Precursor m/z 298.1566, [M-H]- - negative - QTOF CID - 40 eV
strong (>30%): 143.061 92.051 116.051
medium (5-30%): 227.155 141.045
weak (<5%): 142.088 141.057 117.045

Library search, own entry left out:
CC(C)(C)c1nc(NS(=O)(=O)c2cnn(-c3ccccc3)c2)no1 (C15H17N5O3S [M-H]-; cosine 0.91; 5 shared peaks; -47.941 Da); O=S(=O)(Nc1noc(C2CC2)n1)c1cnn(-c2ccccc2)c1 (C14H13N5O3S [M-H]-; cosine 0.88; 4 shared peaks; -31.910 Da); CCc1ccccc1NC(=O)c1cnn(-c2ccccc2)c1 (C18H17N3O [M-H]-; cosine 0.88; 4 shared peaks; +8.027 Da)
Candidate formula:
C17H21N3O2
Major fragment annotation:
227.155 C15H19N2-, 143.061 C9H7N2-, 142.088 C7H12NO2-, 141.045 C9H5N2-, 92.051 C6H6N-
Structure, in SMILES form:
CC1C(C(=O)O)CCCN1Cc1cnn(-c2ccccc2)c1
